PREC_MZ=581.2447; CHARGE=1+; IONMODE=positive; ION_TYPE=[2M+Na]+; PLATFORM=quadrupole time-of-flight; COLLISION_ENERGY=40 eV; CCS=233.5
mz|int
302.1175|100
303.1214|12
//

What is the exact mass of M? 279.1271. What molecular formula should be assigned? C15H18FNO3.
